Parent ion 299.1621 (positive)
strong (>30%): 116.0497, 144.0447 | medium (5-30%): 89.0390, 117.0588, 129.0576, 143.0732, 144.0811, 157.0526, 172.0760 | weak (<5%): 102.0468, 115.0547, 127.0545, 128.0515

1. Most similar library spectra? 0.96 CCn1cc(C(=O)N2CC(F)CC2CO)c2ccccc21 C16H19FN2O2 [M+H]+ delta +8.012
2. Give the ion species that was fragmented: [M+H]+
3. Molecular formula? C15H18N6O
4. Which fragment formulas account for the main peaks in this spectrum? 172.0760 C11H10NO+; 144.0447 C9H6NO+; 129.0576 C9H7N+; 117.0588 C8H7N+; 116.0497 C8H6N+
5. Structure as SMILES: CCn1cc(C(=O)Nc2nc(N(C)C)n[nH]2)c2ccccc21
6. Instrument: Bruker timsTOF Pro 2
7. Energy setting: 60 eV
8. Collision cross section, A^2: 173.2
